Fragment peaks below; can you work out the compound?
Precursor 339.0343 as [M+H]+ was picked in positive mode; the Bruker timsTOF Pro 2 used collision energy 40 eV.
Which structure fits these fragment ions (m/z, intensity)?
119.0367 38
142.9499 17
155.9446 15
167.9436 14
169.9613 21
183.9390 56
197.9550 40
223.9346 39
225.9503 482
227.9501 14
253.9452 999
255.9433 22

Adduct [M+H]+ -> M = 339.0343 - 1.0073 = 338.0270 Da
The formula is C14H15BrN2O3 (+1.2 ppm, RDBE 8).
Top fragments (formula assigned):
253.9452 C9H5BrNO3+, loss of C5H11N
225.9503 C8H5BrNO2+, loss of C6H11NO
223.9346 C8H3BrNO2+, loss of C6H13NO
197.9550 C7H5BrNO+, loss of C7H11NO2
183.9390 C6H3BrNO+, loss of C8H13NO2
Our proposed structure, C1(=O)COc2cc(C(=O)N(C)CC(=C)C)c(Br)cc2N1, matches the formula C14H15BrN2O3.
